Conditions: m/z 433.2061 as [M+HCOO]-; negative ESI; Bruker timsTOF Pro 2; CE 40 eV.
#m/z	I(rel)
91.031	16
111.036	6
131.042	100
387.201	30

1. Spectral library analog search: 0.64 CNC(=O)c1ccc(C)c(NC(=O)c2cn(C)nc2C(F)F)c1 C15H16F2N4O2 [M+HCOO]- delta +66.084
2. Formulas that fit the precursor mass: C21H26F2N4O (+1.1 ppm), C20H31ClF2N2O (-3.6 ppm), C18H33ClN4OS (+4.0 ppm), C24H25FN4 (+4.0 ppm), C19H28N6OS (+8.7 ppm); 68 CHNOPSFCl formulas within 10 ppm
3. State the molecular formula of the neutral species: C21H26F2N4O
4. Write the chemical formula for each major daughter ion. 387.201 C21H25F2N4O-; 131.042 C5H5F2N2-; 111.036 C5H4FN2-
5. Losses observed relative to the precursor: CH2O2 (formic acid from the adduct) to 387.201
6. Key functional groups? amide; tertiary amine; benzene ring; pyrrolidine; pyrazole
7. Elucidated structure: Cn1cc(C(=O)NCC2CN(Cc3ccccc3)CC23CCC3)c(C(F)F)n1
